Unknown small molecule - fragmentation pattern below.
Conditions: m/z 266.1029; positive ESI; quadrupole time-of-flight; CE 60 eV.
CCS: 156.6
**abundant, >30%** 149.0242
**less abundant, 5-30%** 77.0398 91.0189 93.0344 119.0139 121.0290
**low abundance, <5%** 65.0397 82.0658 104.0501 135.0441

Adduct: [M+H]+
Give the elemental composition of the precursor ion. C13H16NO5+
What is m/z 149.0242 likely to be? C8H5O3+
Which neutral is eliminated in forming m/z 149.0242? C5H11NO2
Diagnostic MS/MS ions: 77.0398 = phenyl
What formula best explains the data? C13H15NO5
Total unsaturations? 7
Structure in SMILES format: C1(O)CC(CO)N(C(=O)c2cccc3c2OCO3)C1
State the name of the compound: (3R,5S)-1-(1,3-dioxaindane-4-carbonyl)-5-(hydroxymethyl)pyrrolidin-3-ol
